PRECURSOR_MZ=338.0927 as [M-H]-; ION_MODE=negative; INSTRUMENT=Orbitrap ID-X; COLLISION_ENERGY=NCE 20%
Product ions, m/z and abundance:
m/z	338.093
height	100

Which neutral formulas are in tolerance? C13H17N5O4S (-0.4 ppm), C11H11F2N9O2 (-1.2 ppm), C12H15FN7O2P (-2.7 ppm); 35 CHNOPSFCl formulas within 5 ppm. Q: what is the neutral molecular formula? C13H17N5O4S.
